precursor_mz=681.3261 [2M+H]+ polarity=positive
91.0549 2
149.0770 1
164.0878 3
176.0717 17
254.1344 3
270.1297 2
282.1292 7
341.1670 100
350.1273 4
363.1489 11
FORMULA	C20H21FN2O2
SMILES	CC(=O)NCc1ccc(C(=O)N2CCCC2c2cccc(F)c2)cc1
NAME	N-({4-[2-(3-fluorophenyl)pyrrolidine-1-carbonyl]phenyl}methyl)acetamide
INSTRUMENT	Bruker timsTOF Pro 2
COLLISION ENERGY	stepped 20/40/60 eV
CCS	247.1
